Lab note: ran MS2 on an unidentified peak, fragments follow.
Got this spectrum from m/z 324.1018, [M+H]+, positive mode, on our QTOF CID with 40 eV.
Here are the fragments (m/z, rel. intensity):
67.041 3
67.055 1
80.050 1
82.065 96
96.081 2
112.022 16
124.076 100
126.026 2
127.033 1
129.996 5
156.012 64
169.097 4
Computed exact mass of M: 323.0940. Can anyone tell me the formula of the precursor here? C14H18N3O4S+. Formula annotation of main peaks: 156.012 C6H6NO2S+, 129.996 C4H4NO2S+, 124.076 C7H10NO+, 112.022 C5H6NS+, 82.065 C5H8N+. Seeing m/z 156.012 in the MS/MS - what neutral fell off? C8H12N2O2. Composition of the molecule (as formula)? C14H17N3O4S. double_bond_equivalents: 8. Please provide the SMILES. s1c(C(=O)O)cnc1C(C)NC(=O)C(C)c1c(C)noc1C.
